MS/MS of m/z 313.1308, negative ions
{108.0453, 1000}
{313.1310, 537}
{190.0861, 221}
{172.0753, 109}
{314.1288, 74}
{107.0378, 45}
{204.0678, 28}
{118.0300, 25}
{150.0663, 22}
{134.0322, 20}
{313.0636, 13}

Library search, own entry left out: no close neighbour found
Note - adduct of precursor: [M-H]-
Enter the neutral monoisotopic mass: 314.1379
So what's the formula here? C16H18N4O3
How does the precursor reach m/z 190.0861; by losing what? C5H5N3O
Structural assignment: Cn1cc(N2CC(C(=O)Nc3ccccc3O)CCC2=O)cn1
So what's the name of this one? N-(2-hydroxyphenyl)-1-(1-methyl-1H-pyrazol-4-yl)-6-oxopiperidine-3-carboxamide
Which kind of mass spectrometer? Bruker timsTOF Pro 2
Energy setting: stepped 20/40/60 eV
CCS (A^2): 185.2
